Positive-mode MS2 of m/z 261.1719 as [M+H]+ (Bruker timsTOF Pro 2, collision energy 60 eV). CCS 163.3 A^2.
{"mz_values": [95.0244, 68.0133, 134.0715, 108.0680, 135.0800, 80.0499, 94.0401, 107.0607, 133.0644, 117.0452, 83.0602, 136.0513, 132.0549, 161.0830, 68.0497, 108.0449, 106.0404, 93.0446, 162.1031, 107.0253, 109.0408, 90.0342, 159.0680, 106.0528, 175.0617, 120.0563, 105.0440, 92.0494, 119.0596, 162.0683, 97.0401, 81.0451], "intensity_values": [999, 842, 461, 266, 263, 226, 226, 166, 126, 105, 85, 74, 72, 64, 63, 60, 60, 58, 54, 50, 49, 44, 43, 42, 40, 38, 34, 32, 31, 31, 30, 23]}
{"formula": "C14H20N4O", "smiles": "CC(C)N(C(=O)c1cnc(C2CC2)nc1N)C1CC1"}
